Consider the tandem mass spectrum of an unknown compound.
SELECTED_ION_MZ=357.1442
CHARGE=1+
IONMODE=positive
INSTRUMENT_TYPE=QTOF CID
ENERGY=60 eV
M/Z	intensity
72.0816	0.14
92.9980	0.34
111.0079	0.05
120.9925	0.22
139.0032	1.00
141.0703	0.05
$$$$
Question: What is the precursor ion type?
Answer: [M+H]+
Question: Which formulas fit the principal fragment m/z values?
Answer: 139.0032 C6H3O4+, 120.9925 C6HO3+, 111.0079 C5H3O3+, 92.9980 C5HO2+, 72.0816 C4H10N+
Question: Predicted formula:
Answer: C19H20N2O5
Question: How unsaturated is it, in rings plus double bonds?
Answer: 11
Question: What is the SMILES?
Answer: O=C(O)c1coc(C(=O)NC(Cc2ccccc2)C(=O)N2CCCC2)c1
